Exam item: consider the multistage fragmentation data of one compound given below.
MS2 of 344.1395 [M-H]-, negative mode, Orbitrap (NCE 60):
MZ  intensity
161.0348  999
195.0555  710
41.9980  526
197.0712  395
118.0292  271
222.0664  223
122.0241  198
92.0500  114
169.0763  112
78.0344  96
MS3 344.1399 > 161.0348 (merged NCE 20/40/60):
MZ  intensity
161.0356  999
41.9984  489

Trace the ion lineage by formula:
C21H18N3O2- -(C13H13N)-> C8H5N2O2-
Q: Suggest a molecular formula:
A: C21H19N3O2
Q: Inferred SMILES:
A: CC(NC(=O)c1ccccc1NC(=O)c1cccnc1)c1ccccc1
Q: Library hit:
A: N-(2-{[(1-phenylethyl)amino]carbonyl}phenyl)nicotinamide
